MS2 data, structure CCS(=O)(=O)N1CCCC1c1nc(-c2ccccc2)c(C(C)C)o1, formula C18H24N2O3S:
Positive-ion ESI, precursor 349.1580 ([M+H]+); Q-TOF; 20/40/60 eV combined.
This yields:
#peak_mz;Int.;assignment
70.065;11;C4H8N+
81.033;2;
91.054;6;
104.050;3;C7H6N+
117.070;6;
128.062;10;
143.086;7;
160.112;11;C11H14N+
162.058;10;C6H12NO2S+
186.092;2;C12H12NO+
188.107;9;C12H14NO+
212.107;23;C14H14NO+
227.131;7;C15H17NO+
228.137;6;C15H18NO+
240.138;16;C16H18NO+
349.159;100;C18H25N2O3S+
